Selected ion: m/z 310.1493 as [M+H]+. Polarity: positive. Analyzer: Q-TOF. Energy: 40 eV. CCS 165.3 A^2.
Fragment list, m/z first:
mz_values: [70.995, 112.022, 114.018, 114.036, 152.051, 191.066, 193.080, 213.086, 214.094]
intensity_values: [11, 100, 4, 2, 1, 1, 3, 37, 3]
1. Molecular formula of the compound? C14H20FN5S
2. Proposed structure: Cc1nc(CN2CC(F)CC2CNCc2cc[nH]n2)cs1
